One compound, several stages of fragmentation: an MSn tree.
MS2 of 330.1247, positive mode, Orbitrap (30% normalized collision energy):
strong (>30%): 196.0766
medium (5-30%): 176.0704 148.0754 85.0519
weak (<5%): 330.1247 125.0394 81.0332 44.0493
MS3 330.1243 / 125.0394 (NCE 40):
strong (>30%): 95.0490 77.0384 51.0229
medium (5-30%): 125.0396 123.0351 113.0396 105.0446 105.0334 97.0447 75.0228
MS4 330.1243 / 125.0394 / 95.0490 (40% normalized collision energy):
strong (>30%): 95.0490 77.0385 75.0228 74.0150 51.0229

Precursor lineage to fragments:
C17H17FN3O3+, minus C10H11N3O2 gives C7H6FO+
adduct	[M+H]+
formula	C17H16FN3O3
smiles	O=C(COc1ccccc1F)NCCn1cc(-c2ccoc2)cn1
